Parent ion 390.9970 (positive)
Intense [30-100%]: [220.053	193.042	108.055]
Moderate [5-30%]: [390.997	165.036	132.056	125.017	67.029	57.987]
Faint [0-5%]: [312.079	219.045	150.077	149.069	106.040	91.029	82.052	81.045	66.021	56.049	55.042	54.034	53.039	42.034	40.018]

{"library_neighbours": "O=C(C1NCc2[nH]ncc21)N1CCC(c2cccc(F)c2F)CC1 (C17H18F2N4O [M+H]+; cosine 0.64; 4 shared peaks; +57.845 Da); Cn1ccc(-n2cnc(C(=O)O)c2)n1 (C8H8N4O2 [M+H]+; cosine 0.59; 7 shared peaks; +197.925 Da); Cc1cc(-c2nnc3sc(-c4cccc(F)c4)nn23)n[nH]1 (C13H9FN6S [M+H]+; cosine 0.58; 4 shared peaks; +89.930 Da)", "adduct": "[M+H]+", "formula": "C14H11BrN6OS", "fragments": "81.045 C4H5N2+, 67.029 C3H3N2+", "smiles": "Cc1cc(-c2nnc3sc(COc4ccc(Br)cc4)nn23)n[nH]1", "instrument": "Orbitrap ID-X, MSn scans merged into one pseudo-MS2", "collision_energy": "stepped or merged NCE 20/30/40/60"}
